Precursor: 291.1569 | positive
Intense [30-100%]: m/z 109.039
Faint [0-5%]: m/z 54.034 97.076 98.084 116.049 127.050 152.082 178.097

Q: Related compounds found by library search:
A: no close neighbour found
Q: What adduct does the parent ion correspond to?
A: [M+H]+
Q: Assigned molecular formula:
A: C13H18N6O2
Q: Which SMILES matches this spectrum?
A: Cc1nc(CN2CCN(C(=O)c3ccnn3C)CC2)no1
Q: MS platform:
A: Orbitrap ID-X
Q: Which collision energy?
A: NCE 60
